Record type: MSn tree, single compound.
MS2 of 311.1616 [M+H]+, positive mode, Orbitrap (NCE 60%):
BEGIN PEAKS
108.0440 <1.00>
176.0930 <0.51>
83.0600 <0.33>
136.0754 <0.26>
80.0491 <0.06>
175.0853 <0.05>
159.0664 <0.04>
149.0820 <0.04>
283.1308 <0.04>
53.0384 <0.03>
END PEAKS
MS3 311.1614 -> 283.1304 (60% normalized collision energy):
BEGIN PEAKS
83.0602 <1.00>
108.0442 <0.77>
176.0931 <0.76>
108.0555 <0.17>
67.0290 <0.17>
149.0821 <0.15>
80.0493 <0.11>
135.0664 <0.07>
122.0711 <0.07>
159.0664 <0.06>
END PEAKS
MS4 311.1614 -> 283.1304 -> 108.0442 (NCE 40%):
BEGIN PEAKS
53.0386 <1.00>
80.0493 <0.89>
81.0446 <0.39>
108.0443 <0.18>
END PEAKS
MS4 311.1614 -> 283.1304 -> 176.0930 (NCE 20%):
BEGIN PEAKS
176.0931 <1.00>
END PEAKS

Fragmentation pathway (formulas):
C16H19N6O+ -(C2H4)-> C14H15N6O+ -(C8H9N5)-> C6H6NO+
C16H19N6O+ -(C2H4)-> C14H15N6O+ -(C6H5NO)-> C8H10N5+
{"formula": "C16H18N6O", "smiles": "CCOc1ccc(CNc2cc(-n3ccnc3C)ncn2)cn1"}
